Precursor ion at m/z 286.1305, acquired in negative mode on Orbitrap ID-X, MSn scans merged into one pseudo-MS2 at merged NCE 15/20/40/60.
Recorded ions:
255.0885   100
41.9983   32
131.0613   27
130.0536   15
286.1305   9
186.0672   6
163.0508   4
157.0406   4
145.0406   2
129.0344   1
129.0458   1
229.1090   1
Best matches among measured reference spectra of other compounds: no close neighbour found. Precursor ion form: [M-H]-. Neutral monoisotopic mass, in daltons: 287.1382. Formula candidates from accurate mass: C9H18ClN9 (+1.4 ppm), C14H17N5O2 (-1.6 ppm), C8H23Cl2N7 (-5.0 ppm); 10 CHNOPSFCl formulas within 5 ppm. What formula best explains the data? C14H17N5O2. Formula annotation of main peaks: 255.0885 C13H11N4O2-; 186.0672 C10H8N3O-; 131.0613 C8H7N2-; 130.0536 C8H6N2-; 41.9983 CNO-. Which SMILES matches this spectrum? N1(C(=O)Cc2ccc3cn[nH]c3c2)CC(NC(=O)NC)C1.
